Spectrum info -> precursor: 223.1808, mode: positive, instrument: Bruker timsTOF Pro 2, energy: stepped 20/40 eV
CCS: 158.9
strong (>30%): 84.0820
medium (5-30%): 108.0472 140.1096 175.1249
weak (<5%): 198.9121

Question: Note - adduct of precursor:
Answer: [M+H-CH3OH]+
Question: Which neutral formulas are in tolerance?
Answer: C14H26N2O2 (+1.2 ppm), C7H23FN8O (+7.3 ppm)
Question: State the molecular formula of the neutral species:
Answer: C14H26N2O2
Question: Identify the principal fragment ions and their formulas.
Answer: 175.1249 C11H15N2+; 108.0472 C6H6NO+; 84.0820 C5H10N+
Question: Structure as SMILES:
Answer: COC1(C)CC(NC(=O)C2CCCCN2)C1(C)C
